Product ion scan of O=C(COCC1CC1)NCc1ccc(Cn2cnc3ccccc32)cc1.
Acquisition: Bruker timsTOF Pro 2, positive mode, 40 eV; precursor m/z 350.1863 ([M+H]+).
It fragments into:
**BIG PEAKS (> 30 %)** 119.073, 120.081, 142.079, 157.102, 174.129
**MID-SIZE PEAKS (5–30 %)** 118.066, 177.080, 178.087
CCS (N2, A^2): 194.0
